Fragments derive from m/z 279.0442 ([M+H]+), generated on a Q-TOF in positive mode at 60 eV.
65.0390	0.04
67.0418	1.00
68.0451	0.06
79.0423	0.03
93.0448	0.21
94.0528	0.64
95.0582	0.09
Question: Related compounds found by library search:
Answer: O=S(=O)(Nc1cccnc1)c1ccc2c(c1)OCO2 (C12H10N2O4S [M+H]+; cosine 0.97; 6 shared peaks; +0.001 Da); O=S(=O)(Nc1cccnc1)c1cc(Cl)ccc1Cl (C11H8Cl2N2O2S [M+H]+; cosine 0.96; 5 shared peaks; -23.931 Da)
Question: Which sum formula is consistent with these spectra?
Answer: C12H10N2O4S
Question: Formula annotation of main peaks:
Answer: 94.0528 C5H6N2+, 93.0448 C5H5N2+, 79.0423 C5H5N+
Question: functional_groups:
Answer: carboxylic acid, sulfonamide, benzene ring, pyridine
Question: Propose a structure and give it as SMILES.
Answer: O=C(O)c1ccc(S(=O)(=O)Nc2ccncc2)cc1
